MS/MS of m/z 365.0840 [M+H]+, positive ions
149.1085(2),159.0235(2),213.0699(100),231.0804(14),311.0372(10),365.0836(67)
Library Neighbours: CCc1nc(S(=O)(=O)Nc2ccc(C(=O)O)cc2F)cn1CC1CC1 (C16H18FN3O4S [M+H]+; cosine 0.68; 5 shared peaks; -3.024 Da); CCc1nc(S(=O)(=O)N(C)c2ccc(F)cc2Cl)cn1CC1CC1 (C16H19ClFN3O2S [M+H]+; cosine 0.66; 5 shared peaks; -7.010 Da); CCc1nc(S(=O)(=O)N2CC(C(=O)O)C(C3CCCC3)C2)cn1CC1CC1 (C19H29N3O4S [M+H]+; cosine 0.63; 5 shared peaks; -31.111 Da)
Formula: C16H17ClN4O2S
Fragments: 311.0372 C12H12ClN4O2S+, 213.0699 C9H13N2O2S+
Groups: aniline nitrogen; nitrile; sulfonamide; benzene ring; imidazole; aryl chloride
Smiles: c1(NS(=O)(=O)c2cn(CC3CC3)c(CC)n2)ccc(Cl)cc1C#N
Name: N-(4-chloro-2-cyanophenyl)-1-(cyclopropylmethyl)-2-ethyl-1H-imidazole-4-sulfonamide
Instrument: Bruker timsTOF Pro 2
Collision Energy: 20 eV
Ccs: 182.8
